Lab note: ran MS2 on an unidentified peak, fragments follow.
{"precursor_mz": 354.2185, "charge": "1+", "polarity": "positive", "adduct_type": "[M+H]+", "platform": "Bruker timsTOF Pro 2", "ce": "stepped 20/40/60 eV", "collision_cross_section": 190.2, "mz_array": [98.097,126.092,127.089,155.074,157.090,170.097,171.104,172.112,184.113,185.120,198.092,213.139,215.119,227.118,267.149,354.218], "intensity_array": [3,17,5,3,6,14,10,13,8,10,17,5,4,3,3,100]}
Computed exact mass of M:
353.2103
Calculated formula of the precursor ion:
C21H28N3O2+
Formula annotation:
C21H27N3O2
Structure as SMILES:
CCc1nc2ccccc2c(C(=O)N2CCC(N3CCOCC3)C2)c1C
